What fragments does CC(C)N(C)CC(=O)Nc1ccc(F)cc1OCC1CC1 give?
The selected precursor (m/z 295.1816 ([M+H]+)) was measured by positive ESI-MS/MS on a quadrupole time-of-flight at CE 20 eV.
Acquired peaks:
86.0965=1000
98.0965=44
223.1249=245
241.1352=191
253.1356=59
295.1823=422
